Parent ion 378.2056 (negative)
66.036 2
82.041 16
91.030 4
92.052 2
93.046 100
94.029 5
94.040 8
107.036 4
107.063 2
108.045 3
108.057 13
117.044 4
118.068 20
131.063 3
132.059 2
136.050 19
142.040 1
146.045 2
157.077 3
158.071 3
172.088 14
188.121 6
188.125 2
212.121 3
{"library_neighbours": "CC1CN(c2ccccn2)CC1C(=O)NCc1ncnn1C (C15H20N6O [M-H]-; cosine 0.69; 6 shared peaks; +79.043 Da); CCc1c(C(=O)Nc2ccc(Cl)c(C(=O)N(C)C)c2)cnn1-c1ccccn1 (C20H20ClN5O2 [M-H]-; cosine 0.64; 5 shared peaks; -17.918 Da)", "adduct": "[M-H]-", "neutral_mass": "379.2121", "formula": "C20H25N7O", "groups": "amide; pyridine; pyrazole", "smiles": "CC1(C)Cc2c(cnn2-c2ccccn2)CN(C(=O)CCCc2c[nH]nn2)C1", "instrument": "Bruker timsTOF Pro 2", "collision_energy": "60 eV", "ccs": "197.0"}
